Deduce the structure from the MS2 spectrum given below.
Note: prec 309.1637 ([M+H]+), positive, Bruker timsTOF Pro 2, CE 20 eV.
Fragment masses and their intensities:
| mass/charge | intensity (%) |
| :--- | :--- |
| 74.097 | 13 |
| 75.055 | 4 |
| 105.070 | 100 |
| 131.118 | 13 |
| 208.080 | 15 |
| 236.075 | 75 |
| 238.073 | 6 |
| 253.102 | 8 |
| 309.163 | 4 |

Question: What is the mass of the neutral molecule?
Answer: 308.1558
Question: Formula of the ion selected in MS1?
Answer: C16H25N2O2S+
Question: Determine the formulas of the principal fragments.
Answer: 236.075 C12H14NO2S+; 208.080 C11H14NOS+; 131.118 C6H15N2O+; 105.070 C8H9+; 74.097 C4H12N+
Question: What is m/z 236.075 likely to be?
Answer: C12H14NO2S+
Question: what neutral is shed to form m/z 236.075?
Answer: C4H11N
Question: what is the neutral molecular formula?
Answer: C16H24N2O2S
Question: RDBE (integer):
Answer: 6
Question: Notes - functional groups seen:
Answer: amide; thioether; benzene ring
Question: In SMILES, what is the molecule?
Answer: Cc1cccc(CSCC(=O)NCC(=O)NC(C)(C)C)c1
